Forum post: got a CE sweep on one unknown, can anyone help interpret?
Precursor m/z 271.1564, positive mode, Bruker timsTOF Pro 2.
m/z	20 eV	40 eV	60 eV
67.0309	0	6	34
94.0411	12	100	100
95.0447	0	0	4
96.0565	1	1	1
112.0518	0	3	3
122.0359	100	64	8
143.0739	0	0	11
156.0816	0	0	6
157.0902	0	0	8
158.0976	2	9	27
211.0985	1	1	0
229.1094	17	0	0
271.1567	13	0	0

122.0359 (C5H4N3O+) rules the low-energy spectrum, and 94.0411 (C4H4N3+) rules the high-energy one.
Question: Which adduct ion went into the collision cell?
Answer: [M+H]+
Question: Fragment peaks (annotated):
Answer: 229.1094 C12H13N4O+; 158.0976 C11H12N+; 143.0739 C10H9N+; 122.0359 C5H4N3O+; 94.0411 C4H4N3+
Question: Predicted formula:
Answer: C15H18N4O
Question: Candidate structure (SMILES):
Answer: Cc1cccc(C(C)C)c1NC(=O)c1cnc(N)cn1
Question: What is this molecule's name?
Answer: 5-amino-N-[2-methyl-6-(propan-2-yl)phenyl]pyrazine-2-carboxamide
